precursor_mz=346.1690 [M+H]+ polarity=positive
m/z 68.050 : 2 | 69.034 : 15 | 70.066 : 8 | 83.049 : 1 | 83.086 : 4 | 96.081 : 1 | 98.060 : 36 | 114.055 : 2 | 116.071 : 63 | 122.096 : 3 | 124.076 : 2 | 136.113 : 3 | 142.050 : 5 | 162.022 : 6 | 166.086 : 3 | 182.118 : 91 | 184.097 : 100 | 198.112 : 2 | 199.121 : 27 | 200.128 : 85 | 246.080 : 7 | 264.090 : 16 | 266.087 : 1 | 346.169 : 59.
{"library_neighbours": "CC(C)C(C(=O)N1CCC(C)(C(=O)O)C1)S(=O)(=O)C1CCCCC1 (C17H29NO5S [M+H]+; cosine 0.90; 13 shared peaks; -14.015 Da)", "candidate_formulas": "C16H27NO5S (+2.1 ppm), C10H28N5O4PS (+5.1 ppm), C14H26F3NO3S (+9.2 ppm), C20H27NS2 (+9.4 ppm); 48 CHNOPSFCl formulas within 10 ppm", "formula": "C16H27NO5S", "fragments": "200.128 C10H18NO3+; 184.097 C9H14NO3+; 182.118 C10H16NO2+", "diagnostic_ions": "70.066 = pyrrolinium (proline/pyrrolidine immonium)", "smiles": "CC(C)C(C(=O)N1CCC(C(=O)O)C1)S(=O)(=O)C1CCCCC1", "name": "1-[2-(cyclohexanesulfonyl)-3-methylbutanoyl]pyrrolidine-3-carboxylic acid", "instrument": "Bruker timsTOF Pro 2", "collision_energy": "stepped 20/40/60 eV", "ccs": "175.2"}
